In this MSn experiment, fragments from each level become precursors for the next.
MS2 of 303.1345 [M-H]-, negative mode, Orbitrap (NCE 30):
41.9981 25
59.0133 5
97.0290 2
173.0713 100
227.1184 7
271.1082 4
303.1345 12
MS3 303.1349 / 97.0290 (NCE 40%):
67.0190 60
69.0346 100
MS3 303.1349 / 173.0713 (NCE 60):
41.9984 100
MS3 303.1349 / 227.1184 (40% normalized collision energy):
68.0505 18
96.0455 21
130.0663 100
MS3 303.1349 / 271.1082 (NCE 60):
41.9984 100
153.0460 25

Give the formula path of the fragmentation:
C16H19N2O4-, minus C11H14N2O2 gives C5H5O2-
C16H19N2O4-, minus C6H10O3 gives C10H9N2O-
C16H19N2O4-, minus C2H4O3 gives C14H15N2O-
C16H19N2O4-, minus CH4O gives C15H15N2O3-
formula: C16H20N2O4
smiles: n1(C)ccc2c(C(=O)NC(C)(COC)CC(=O)O)cccc21
